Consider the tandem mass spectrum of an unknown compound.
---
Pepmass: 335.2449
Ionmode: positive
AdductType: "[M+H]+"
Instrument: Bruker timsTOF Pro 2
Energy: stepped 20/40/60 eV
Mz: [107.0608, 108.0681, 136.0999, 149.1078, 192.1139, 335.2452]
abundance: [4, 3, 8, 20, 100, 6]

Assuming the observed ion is [M+H]+, M is 335.2449 - 1.0073 = 334.2376 Da.
13 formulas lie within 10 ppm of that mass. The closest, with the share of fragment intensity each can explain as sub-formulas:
C11H30N10S +0.2 ppm, 8%
C18H30N4O2 +2.2 ppm, 100%
C13H31ClN8 +4.8 ppm, 74%
C13H28F2N8 -8.6 ppm, 8%
C23H30N2 -9.8 ppm, 26%
Best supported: C18H30N4O2, mass error +2.2 ppm, RDBE 6.
Formulas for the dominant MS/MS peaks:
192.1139 C10H14N3O+, loss of C8H17NO
149.1078 C9H13N2+, loss of C9H18N2O2
136.0999 C8H12N2+, loss of C10H19N2O2
107.0608 C6H7N2+, loss of C12H24N2O2
Annotated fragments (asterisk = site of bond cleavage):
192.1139 *C(=O)NCCc1cn2c(n1)CCCC2
149.1078 *CCc1cn2c(n1)CCCC2
136.0999 *Cc1cn2c(n1)CCCC2
Conclusion: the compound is CC(C)CC1COCCN1C(=O)NCCc1cn2c(n1)CCCC2, formula C18H30N4O2.
Mirror-image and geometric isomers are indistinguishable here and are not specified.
